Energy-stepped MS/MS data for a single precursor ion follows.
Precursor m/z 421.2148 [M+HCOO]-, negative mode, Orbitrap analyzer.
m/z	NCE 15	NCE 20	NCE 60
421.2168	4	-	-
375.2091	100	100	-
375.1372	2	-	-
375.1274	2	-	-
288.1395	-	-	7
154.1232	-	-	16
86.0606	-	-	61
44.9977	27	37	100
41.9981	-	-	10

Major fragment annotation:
375.2091 C21H28FN2O3-, 154.1232 C9H16NO-, 86.0606 C4H8NO-, 41.9981 CNO-
Neutral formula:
C21H29FN2O3
Structural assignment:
C1CC(C(=O)NC2(c3ccc(F)cc3)CCOCC2)CCN1C(=O)C(C)C
What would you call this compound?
N-[4-(4-fluorophenyl)oxan-4-yl]-1-(2-methylpropanoyl)piperidine-4-carboxamide
